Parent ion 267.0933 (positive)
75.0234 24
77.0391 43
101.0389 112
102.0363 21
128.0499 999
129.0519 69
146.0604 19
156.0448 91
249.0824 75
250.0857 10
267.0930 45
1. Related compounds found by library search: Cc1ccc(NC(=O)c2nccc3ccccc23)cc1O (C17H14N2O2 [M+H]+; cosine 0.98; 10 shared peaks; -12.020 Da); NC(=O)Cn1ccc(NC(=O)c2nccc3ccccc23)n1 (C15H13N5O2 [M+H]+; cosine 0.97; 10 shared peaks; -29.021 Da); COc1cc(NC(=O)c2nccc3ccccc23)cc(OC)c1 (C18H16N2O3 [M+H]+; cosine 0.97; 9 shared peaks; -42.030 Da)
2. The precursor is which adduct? [M+H]+
3. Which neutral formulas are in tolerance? C18H15Cl (-0.8 ppm), C16H11FN2O (+1.8 ppm), C11H20ClO3P (+8.1 ppm); 26 CHNOPSFCl formulas within 10 ppm
4. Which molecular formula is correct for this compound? C16H11FN2O
5. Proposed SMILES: O=C(Nc1ccc(F)cc1)c1nccc2ccccc12
6. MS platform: Bruker timsTOF Pro 2
7. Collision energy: 20/40/60 eV combined
8. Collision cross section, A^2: 160.8
